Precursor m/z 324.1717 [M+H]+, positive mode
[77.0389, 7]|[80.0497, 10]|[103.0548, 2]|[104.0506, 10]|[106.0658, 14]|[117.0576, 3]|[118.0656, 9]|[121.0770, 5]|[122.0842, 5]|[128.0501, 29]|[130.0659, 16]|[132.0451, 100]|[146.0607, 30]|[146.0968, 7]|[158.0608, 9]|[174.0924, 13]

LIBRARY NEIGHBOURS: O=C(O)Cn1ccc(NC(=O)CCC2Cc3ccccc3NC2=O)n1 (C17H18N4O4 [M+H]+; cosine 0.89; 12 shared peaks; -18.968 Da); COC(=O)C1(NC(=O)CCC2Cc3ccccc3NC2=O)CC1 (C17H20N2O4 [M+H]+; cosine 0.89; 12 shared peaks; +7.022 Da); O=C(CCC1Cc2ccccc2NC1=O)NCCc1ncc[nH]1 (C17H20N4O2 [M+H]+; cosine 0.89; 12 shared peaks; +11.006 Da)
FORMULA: C19H21N3O2
FRAGMENTS: 174.0924 C11H12NO+, 146.0607 C9H8NO+, 132.0451 C8H6NO+, 130.0659 C9H8N+, 128.0501 C9H6N+, 106.0658 C7H8N+, 104.0506 C7H6N+, 80.0497 C5H6N+
DIAGNOSTIC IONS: 77.0389 = phenyl
SMILES: CC(NC(=O)CCC1Cc2ccccc2NC1=O)c1ccncc1
NAME: 3-(2-oxo-1,2,3,4-tetrahydroquinolin-3-yl)-N-[1-(pyridin-4-yl)ethyl]propanamide
INSTRUMENT: Bruker timsTOF Pro 2
COLLISION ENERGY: 60 eV
CCS: 183.0
